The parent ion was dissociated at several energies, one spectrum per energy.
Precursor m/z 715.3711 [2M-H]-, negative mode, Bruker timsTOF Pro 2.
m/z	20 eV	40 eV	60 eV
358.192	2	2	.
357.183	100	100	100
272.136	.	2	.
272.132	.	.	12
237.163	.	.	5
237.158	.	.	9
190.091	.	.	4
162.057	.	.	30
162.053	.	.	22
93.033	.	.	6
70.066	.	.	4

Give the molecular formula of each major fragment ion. 357.183 C20H25N2O4-; 162.057 C9H8NO2-. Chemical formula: C20H26N2O4. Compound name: 2-{7-cyclopropanecarbonyl-3-oxa-7,10-diazaspiro[5.6]dodecane-10-carbonyl}phenol. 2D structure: C1CC1C(=O)N1CCN(C(=O)c2ccccc2O)CCC12CCOCC2.
